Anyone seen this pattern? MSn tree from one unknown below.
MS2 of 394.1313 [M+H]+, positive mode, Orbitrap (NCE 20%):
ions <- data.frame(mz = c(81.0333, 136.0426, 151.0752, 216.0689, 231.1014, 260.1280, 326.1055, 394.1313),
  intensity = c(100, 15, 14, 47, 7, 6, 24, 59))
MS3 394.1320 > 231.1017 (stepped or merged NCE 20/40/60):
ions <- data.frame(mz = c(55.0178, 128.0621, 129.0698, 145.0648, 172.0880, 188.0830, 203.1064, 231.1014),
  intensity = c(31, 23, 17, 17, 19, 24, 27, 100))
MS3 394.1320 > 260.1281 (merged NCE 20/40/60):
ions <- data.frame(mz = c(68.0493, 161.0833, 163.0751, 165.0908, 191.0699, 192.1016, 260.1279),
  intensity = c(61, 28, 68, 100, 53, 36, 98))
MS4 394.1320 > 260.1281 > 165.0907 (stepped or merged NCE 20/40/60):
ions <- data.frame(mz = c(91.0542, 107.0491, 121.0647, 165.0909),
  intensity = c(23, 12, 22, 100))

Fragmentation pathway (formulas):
C19H24NO6S+ -(C5H9NO3S)-> C14H15O3+
1. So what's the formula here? C19H23NO6S
2. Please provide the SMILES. COc1ccc(CC(=O)N2CCC(S(=O)(=O)Cc3ccco3)C2)cc1OC
